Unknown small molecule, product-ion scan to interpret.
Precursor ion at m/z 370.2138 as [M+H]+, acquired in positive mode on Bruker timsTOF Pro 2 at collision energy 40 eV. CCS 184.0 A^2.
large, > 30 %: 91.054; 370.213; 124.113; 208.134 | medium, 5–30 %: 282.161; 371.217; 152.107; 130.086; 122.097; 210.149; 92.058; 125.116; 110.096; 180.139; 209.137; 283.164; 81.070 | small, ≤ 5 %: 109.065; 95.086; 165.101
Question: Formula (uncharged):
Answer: C21H27N3O3
Question: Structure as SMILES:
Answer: C1CCC2(c3nc(Cc4ccccc4)no3)CN(CC3(CO)COC3)CC12
